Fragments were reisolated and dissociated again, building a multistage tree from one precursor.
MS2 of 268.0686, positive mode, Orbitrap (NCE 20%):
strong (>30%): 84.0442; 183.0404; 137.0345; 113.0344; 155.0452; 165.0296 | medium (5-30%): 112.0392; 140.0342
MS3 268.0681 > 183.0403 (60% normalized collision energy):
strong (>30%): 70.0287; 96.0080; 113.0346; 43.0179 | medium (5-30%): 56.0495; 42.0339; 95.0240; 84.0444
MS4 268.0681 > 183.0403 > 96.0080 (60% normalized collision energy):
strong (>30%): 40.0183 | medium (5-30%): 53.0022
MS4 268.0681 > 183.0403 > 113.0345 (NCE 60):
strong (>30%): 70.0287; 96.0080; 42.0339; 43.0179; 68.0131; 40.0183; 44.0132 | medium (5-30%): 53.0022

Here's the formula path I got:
C9H10N5O5+ -(C2H3N3O)-> C7H7N2O4+ -(C3H5NO2)-> C4H2NO2+
C9H10N5O5+ -(C2H3N3O)-> C7H7N2O4+ -(C3H2O2)-> C4H5N2O2+
Question: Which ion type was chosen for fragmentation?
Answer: [M+H]+
Question: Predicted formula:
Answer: C9H9N5O5
Question: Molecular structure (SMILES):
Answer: [N-]=[N+]=NC1(CO)OC2C(Oc3nc(=O)ccn32)C1O
